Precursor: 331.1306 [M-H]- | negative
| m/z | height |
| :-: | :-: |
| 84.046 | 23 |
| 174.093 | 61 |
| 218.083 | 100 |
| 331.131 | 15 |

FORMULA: C17H20N2O5
PRECURSOR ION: C17H19N2O5-
FRAGMENTS: 218.083 C12H12NO3-; 174.093 C11H12NO-; 84.046 C4H6NO-
SMILES: O=C(O)C1COCCN1C(=O)c1ccc(CN2CCCC2=O)cc1
INSTRUMENT: Bruker timsTOF Pro 2
COLLISION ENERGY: 20/40/60 eV combined
CCS: 183.5
